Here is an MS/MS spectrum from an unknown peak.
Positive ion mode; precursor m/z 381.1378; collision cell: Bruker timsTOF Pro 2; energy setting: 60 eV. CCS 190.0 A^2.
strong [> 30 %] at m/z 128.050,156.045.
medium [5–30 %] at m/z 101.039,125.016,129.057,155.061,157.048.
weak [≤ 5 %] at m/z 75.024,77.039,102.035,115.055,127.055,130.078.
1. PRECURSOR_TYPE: [M+H]+
2. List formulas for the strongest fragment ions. 156.045 C10H6NO+; 155.061 C10H7N2+; 128.050 C9H6N+; 125.016 C7H6Cl+; 101.039 C8H5+
3. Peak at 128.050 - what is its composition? C9H6N+
4. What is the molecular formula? C22H21ClN2O2
5. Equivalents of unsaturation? 13
6. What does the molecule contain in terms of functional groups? amide; benzene ring; pyridine; aryl chloride
7. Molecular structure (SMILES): O=C(NCC1(c2ccccc2Cl)CCOCC1)c1cccc2cccnc12
